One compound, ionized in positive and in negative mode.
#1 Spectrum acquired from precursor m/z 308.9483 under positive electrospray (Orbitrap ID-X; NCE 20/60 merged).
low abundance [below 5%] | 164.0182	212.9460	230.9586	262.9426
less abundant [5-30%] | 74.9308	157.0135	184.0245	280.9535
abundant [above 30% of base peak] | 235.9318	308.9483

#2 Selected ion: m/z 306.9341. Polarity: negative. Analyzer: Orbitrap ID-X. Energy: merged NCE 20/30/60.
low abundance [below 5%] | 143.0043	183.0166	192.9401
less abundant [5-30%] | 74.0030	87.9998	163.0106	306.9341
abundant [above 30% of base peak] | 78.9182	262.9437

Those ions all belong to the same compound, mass 307.9410 from 308.9483 as [M+H]+, 307.9414 from 306.9341 as [M-H]-.
{"formula": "C9H4BrF3N2O2", "fragments": "from the [M-H]- precursor, 262.9437 C8H3BrF3N2-; 163.0106 C8HF2N2-; 78.9182 Br-", "smiles": "O=C(O)c1cn2cc(Br)cc(C(F)(F)F)c2n1"}
